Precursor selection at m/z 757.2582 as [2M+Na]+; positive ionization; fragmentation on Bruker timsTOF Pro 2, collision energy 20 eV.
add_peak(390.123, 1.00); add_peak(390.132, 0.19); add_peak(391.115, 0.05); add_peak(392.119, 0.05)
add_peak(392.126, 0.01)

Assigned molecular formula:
C20H21N3O2S
Rings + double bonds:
12
